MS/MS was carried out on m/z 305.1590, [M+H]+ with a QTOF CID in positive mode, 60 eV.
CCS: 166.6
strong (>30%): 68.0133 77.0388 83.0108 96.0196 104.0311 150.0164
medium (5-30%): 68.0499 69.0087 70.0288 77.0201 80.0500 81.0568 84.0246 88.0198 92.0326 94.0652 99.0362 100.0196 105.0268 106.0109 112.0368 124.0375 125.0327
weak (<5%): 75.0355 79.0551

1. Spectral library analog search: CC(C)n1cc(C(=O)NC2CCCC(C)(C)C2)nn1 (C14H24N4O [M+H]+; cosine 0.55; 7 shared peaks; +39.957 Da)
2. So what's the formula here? C13H19F3N4O
3. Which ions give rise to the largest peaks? 150.0164 C5H3F3NO+; 96.0196 C3H2N3O+; 83.0108 C2H2F3+
4. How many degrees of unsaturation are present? 5
5. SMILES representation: O=C(c1cn(C(C)(C)C)nn1)N(CC(F)(F)F)C1CCC1
